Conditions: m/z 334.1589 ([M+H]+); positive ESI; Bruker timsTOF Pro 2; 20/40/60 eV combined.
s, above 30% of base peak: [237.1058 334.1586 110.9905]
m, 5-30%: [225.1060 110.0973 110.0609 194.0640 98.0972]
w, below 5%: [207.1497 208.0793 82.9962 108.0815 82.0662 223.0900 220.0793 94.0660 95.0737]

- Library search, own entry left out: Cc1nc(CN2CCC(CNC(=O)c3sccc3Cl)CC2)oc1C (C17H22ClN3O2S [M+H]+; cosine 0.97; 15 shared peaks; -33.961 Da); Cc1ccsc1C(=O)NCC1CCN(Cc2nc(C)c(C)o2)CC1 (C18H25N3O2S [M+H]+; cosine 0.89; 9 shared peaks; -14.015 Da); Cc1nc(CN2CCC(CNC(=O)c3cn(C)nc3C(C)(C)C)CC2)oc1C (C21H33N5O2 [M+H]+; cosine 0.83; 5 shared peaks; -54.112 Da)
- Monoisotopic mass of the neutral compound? 333.1511
- Which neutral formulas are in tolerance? C15H17F2N7 (+0.8 ppm), C17H23N3O2S (+1.6 ppm), C12H21F2N7S (-9.3 ppm), C13H19N9S (+9.6 ppm); 45 CHNOPSFCl formulas within 10 ppm
- Provide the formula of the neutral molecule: C17H23N3O2S
- Which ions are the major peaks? 237.1058 C12H17N2OS+, 225.1060 C11H17N2OS+, 110.9905 C5H3OS+
- Neutral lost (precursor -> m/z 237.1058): C5H7NO
- Rings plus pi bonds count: 8
- Translate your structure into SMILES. Cc1nc(CN2CCC(CNC(=O)c3cccs3)CC2)oc1C
